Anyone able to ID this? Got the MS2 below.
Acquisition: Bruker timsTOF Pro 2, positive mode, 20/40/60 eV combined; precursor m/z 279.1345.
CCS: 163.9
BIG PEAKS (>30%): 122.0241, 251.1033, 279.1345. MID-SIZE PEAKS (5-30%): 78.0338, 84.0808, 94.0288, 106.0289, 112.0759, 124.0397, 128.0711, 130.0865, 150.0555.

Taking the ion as [M+H]+, the neutral mass is 279.1345 - 1.0073 = 278.1272 Da.
For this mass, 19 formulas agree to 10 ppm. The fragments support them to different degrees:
C14H18N2O4 +2.0 ppm, 100%
C12H20F2N2OS +2.8 ppm, 38%
C9H19ClN6O2 +5.1 ppm, 38%
C8H19N6O3P +5.7 ppm, 57%
Consensus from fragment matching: C14H18N2O4 (+2.0 ppm error, RDBE 7).
Fragment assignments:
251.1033 C12H15N2O4+, loss of ethylene (C2H4)
150.0555 C8H8NO2+, loss of C6H11NO2
124.0397 C6H6NO2+, loss of C8H13NO2
122.0241 C6H4NO2+, loss of C8H15NO2
94.0288 C5H4NO+, loss of C9H15NO3
Rough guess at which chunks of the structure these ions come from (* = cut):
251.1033 *Oc1ccc(C(=O)N2CCCC(C(=O)O)C2)cn1
150.0555 *C(=O)c1ccc(OCC)nc1
124.0397 *Oc1ccc(C(*)=O)cn1
122.0241 *Oc1ccc(C(*)=O)cn1
Verdict: c1nc(OCC)ccc1C(=O)N1CCCC(C(=O)O)C1 (formula C14H18N2O4).
Isomeric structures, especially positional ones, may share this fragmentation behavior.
